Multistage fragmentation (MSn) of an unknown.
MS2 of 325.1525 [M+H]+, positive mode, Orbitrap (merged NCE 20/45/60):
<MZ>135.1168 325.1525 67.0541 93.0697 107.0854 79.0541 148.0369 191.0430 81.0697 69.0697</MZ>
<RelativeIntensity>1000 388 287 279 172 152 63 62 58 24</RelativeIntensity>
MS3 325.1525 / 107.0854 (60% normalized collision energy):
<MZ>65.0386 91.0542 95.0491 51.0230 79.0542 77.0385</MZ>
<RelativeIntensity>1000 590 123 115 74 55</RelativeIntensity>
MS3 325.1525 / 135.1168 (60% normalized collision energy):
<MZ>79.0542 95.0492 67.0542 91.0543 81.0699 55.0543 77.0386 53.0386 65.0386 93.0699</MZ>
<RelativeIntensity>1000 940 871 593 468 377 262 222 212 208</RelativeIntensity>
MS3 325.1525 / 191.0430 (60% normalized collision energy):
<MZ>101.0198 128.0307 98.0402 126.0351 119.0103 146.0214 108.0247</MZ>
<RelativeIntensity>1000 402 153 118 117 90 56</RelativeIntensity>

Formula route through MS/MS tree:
C17H20F3N2O+, minus C9H9F3N2O gives C8H11+
C17H20F3N2O+, minus C7H5F3N2O gives C10H15+
C17H20F3N2O+, minus C10H14 gives C7H6F3N2O+
- Neutral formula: C17H19F3N2O
- SMILES: C1C2CC3CC(C2)CC1(NC(=O)Nc1ccc(F)c(F)c1F)C3
